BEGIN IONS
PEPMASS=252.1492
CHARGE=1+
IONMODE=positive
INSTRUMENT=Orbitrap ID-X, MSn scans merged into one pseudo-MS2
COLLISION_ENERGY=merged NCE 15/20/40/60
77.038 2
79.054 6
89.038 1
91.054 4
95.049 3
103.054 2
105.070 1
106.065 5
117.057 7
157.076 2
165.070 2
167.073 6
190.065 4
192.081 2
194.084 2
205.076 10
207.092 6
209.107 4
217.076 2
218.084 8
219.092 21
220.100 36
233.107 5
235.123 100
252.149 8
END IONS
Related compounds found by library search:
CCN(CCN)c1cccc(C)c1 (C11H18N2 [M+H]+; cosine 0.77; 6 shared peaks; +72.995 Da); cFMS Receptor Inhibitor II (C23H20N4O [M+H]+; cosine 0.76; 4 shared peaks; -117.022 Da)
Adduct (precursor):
[M+H]+
So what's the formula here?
C16H17N3
Substructure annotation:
primary amine; benzene ring; imidazole
Identify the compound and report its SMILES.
Cc1cccc2nc(C(C)N)n(-c3ccccc3)c12
Annotated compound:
(R)-1-(7-METHYL-1-PHENYL-1H-BENZO[D]IMIDAZOL-2-YL)ETHANAMINE
